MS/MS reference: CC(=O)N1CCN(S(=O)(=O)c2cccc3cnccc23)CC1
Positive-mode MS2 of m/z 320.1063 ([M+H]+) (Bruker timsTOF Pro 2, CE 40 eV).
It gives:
83.063 51
84.068 75
85.076 606
86.084 86
128.051 178
129.058 999
130.065 575
145.054 167
146.060 380
192.025 59
195.028 77
278.096 399
Ion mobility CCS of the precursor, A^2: 166.8
